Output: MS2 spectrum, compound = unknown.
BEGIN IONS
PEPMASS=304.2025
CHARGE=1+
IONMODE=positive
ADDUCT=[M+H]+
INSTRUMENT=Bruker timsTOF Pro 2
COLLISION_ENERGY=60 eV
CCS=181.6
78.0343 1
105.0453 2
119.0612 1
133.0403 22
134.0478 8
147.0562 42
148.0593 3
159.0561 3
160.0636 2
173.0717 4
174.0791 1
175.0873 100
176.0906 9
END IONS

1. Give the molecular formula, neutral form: C17H25N3O2
2. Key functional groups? urea; pyridine; morpholine
3. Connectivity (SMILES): O1CCN(C(=O)Nc2cnc3c(c2)CCCC3)CC1(C)CC
